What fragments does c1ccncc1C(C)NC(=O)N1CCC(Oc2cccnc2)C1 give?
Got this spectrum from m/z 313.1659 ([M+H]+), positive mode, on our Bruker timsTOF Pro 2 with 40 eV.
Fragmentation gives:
218.1300 [72] "C12H16N3O+"
149.0719 [999] "C8H9N2O+"
134.0480 [68] "C7H6N2O+"
120.0449 [105] "C7H6NO+"
113.0716 [81] "C5H9N2O+"
106.0657 [584] "C7H8N+"
96.0447 [809] "C5H6NO+"
70.0658 [68] "C4H8N+"
Ion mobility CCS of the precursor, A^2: 166.8
